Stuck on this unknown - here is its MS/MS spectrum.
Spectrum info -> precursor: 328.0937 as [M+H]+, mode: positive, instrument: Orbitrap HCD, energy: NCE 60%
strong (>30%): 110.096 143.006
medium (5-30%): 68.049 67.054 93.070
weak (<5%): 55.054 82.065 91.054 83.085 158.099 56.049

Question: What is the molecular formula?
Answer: C16H19ClFNOS
Question: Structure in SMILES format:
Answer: CSC1CC2CCC(C1)N2C(=O)Cc1c(F)cccc1Cl
